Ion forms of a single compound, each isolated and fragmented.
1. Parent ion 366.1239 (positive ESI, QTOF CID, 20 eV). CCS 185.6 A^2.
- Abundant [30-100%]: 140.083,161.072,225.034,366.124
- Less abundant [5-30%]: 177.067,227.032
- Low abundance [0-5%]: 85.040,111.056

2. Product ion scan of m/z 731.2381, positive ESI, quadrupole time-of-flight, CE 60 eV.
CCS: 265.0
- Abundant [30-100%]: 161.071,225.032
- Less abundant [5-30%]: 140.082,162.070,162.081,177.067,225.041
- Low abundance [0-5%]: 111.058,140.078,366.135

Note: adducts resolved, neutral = 365.1166 from 366.1239 as [M+H]+, 365.1154 from 731.2381 as [2M+H]+.
Formula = C15H19N5O4S
Fragments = from the [M+H]+ precursor, 225.034 C9H9N2O3S+; 161.072 C9H9N2O+; 140.083 C6H10N3O+; 111.056 C5H7N2O+
Smiles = Cn1c(=O)n(C)c2cc(S(=O)(=O)N3CCN4C(=O)NCC4C3)ccc21
